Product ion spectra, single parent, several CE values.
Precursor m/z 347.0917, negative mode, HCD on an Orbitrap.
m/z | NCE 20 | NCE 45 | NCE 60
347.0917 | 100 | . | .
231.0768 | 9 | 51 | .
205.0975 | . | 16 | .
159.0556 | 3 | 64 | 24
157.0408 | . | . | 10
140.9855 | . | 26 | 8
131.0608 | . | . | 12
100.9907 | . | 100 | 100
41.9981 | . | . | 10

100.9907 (C3H2ClN2-) becomes the base peak at high energy, while 347.0917 (C16H16ClN4O3-) holds that role at low energy.
- Note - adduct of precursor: [M-H]-
- Propose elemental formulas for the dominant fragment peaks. 231.0768 C12H11N2O3-; 205.0975 C11H13N2O2-; 140.9855 C5H2ClN2O-; 131.0608 C8H7N2-; 100.9907 C3H2ClN2-
- Neutral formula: C16H17ClN4O3
- Canonical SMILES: c1(NC(=O)Cn2cc(Cl)cn2)ccc2c(c1)CCN2C(=O)COC
